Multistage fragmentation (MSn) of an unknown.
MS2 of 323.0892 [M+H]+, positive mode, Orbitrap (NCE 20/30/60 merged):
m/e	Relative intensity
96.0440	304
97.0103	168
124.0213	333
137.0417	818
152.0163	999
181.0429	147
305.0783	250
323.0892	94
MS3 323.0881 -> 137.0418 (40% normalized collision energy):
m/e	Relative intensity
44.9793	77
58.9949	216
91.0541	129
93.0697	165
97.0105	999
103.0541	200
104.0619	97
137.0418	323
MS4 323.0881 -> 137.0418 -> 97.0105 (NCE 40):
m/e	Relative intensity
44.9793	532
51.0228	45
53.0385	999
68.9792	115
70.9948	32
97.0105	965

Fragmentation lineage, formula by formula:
C15H19N2O2S2+ -(C7H10N2O2S)-> C8H9S+ -(C3H4)-> C5H5S+
Q: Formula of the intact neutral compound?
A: C15H18N2O2S2
Q: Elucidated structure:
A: CSc1ncccc1C(=O)NCC(C)(O)Cc1ccsc1
